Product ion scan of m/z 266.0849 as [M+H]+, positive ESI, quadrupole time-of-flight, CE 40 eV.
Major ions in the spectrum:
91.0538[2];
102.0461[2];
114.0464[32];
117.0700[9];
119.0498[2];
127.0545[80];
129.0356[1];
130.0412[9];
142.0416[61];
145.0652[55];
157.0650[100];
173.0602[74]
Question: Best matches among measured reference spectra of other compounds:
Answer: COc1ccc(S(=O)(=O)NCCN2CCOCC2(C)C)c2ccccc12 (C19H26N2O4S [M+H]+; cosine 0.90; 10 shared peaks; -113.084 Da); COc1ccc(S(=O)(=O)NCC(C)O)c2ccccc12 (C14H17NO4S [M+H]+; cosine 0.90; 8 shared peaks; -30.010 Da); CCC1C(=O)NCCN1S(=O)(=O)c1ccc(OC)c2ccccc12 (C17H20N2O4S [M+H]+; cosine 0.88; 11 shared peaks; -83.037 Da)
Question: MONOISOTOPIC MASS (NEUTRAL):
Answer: 265.0773
Question: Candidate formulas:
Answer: C13H15NO3S (+1.4 ppm), C11H17F2NS2 (+2.2 ppm), C11H12FN5S (-8.0 ppm), C12H18Cl2FN (-9.1 ppm); 20 CHNOPSFCl formulas within 10 ppm
Question: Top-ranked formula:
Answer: C13H15NO3S
Question: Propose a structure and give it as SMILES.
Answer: COc1ccc(S(=O)(=O)N(C)C)c2ccccc12
